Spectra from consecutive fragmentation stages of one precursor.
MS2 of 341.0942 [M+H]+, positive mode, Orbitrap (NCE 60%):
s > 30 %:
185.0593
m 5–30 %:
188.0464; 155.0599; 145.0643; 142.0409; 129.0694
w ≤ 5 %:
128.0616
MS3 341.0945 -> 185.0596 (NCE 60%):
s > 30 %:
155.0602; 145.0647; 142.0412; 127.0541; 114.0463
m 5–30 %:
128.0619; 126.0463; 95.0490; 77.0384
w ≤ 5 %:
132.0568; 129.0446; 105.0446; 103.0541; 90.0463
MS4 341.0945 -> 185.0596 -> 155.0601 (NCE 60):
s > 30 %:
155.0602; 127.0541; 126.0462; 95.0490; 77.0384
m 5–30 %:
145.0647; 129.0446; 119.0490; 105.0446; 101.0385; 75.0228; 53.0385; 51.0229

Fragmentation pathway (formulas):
C18H17N2O3S+ -(C6H8N2OS)-> C12H9O2+
{"formula": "C18H16N2O3S", "smiles": "CNC(=O)c1ccsc1NC(=O)c1cc2ccccc2cc1OC"}
